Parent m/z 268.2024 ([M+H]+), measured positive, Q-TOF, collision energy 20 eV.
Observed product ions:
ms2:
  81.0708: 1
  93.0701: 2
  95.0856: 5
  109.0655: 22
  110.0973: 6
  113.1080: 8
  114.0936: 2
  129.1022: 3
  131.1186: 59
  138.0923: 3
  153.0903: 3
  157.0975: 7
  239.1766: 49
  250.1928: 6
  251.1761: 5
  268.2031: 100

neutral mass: 267.1947
precursor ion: C14H26N3O2+
fragments: 239.1766 C13H23N2O2+; 131.1186 C6H15N2O+; 109.0655 C7H9O+
formula: C14H25N3O2
rdbe: 4
groups: amide; alcohol; secondary amine; tertiary amine; piperazine
smiles: C1CN(C(=O)C2NCC23CCCC3)CCN1CCO
name: 2-(4-{2-azaspiro[3.4]octane-1-carbonyl}piperazin-1-yl)ethan-1-ol
